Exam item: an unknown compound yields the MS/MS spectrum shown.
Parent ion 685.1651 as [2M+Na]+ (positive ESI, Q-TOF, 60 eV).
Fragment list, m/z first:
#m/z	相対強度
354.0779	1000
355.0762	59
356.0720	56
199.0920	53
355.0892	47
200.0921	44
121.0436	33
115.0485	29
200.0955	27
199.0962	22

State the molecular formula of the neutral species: C17H17NO4S. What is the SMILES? CN(C(=O)c1cccc(CO)c1)C1CS(=O)(=O)c2ccccc21.
